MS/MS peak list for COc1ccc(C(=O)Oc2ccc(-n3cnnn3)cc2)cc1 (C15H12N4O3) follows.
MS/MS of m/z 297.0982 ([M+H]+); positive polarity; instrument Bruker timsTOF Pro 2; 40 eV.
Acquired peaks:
'135.0449','100'(C8H7O2+) '107.0503','13'(C7H7O+) '77.0398','12'(C6H5+) '92.0267','5'
CCS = 179.5
